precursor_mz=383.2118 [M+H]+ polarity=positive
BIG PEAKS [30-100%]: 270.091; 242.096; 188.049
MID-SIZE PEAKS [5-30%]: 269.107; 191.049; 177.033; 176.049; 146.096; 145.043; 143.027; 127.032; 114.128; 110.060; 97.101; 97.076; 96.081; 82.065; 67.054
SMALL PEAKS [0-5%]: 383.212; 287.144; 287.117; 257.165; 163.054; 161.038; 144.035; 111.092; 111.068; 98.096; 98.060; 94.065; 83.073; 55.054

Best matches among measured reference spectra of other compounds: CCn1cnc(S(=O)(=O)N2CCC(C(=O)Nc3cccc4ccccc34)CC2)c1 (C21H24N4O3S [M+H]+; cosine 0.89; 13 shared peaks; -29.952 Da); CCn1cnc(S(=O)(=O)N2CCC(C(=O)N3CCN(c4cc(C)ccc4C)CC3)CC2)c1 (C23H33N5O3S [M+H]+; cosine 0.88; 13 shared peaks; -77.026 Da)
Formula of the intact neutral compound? C18H30N4O3S
Assigned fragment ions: 270.091 C11H16N3O3S+, 242.096 C10H16N3O2S+, 188.049 C6H10N3O2S+, 176.049 C5H10N3O2S+, 145.043 C5H9N2OS+
Which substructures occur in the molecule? amide; sulfonamide; piperidine; imidazole
Structure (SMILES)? CCn1cnc(S(=O)(=O)N2CCC(C(=O)NC3CCCCCC3)CC2)c1
Known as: N-cycloheptyl-1-[(1-ethyl-1H-imidazol-4-yl)sulfonyl]piperidine-4-carboxamide
MS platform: Orbitrap ID-X
Energy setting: NCE 45
